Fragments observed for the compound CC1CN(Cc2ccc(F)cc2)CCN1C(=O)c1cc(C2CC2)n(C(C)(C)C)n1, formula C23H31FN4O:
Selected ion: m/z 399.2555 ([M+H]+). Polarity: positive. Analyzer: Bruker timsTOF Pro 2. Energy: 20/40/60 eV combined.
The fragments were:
BEGIN PEAKS
83.030|39
98.084|25
109.046|730
135.056|189
178.099|35
209.146|150
233.141|120
243.094|134
286.136|58
300.152|22
343.194|999
399.256|552
END PEAKS
